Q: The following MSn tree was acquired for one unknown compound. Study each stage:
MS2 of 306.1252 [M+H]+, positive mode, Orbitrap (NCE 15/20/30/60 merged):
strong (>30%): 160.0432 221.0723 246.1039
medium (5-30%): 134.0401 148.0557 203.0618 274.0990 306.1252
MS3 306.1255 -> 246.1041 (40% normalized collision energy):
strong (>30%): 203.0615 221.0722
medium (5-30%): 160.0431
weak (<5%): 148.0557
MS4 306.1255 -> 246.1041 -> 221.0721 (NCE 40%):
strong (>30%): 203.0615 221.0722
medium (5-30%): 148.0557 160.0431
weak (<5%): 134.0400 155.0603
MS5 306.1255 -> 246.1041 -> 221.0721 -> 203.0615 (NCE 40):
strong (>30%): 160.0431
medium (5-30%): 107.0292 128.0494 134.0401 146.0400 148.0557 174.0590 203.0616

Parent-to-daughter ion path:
C15H17FN3O3+ -(C2H4O2)-> C13H13FN3O+
So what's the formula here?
C15H16FN3O3
SMILES:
COC(=O)C(C)NC(=O)c1cc(C)n(-c2cccc(F)c2)n1
